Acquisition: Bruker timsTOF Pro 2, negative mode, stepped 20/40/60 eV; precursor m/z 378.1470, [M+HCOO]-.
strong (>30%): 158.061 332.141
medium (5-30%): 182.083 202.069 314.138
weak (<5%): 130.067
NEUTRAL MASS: 333.1477
FORMULA: C20H19N3O2
PRECURSOR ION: C21H20N3O4-
FRAGMENTS: 332.141 C20H18N3O2-, 158.061 C10H8NO-
NEUTRAL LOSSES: CH2O2 (formic acid from the adduct) to 332.141
SMILES: Cn1cc(C(=O)N2CCc3c(cccc3C(N)=O)C2)c2ccccc21
